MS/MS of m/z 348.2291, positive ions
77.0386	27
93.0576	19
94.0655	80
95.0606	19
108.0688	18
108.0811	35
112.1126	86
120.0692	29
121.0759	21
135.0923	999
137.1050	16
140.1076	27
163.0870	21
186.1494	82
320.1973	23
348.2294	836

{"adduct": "[M+H]+", "formula": "C19H29N3O3", "fragments": "186.1494 C10H20NO2+; 135.0923 C8H11N2+; 112.1126 C7H14N+; 108.0811 C7H10N+; 94.0655 C6H8N+", "smiles": "C1CC(C(=O)OCC)(C(C)C)CN1C(=O)C1CCCc2nn(C)cc21", "instrument": "Bruker timsTOF Pro 2", "collision_energy": "stepped 20/40/60 eV", "ccs": "189.2"}
